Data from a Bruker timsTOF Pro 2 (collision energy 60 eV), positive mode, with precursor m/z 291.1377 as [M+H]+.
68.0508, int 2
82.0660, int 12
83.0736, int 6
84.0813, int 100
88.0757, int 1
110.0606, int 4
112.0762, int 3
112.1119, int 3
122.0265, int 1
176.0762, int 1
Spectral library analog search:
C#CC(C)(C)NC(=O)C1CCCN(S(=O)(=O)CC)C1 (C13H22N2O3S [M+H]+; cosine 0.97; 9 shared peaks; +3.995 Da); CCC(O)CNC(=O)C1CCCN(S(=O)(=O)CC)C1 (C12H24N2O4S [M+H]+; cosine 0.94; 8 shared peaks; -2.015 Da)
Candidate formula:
C12H22N2O4S
SMILES:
CCS(=O)(=O)N1CCCC(C(=O)NC2CC(O)C2)C1
